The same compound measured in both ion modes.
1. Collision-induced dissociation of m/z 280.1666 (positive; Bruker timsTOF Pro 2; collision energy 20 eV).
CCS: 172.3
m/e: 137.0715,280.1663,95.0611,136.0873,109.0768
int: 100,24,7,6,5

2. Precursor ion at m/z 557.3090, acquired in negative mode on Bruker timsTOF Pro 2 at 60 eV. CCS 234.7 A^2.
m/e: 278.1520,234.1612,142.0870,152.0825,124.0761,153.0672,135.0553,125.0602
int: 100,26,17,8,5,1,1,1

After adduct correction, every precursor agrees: 279.1593 from 280.1666 as [M+H]+; 279.1581 from 557.3090 as [2M-H]-.
{"formula": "C14H21N3O3", "fragments": "from the [2M-H]- precursor, 278.1520 C14H20N3O3-; 234.1612 C13H20N3O-; 152.0825 C7H10N3O-; 142.0870 C7H12NO2-; 124.0761 C7H10NO-", "smiles": "Cn1ccc(CCC(=O)NC2CCC(C(=O)O)CC2)n1", "name": "4-[3-(1-methyl-1H-pyrazol-3-yl)propanamido]cyclohexane-1-carboxylic acid"}
